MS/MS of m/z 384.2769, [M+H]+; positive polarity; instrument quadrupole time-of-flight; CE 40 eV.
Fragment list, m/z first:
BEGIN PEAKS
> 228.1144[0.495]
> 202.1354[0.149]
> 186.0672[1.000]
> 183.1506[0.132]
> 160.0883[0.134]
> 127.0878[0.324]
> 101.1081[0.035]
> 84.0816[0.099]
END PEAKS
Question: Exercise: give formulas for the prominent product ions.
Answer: 228.1144 C13H14N3O+, 186.0672 C10H8N3O+, 127.0878 C6H11N2O+
Question: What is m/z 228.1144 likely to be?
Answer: C13H14N3O+
Question: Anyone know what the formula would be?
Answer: C22H33N5O
Question: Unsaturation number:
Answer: 9
Question: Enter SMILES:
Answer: CC(C)n1nc(-c2ccccc2)cc1NC(=O)NC1CCN(C(C)(C)C)CC1
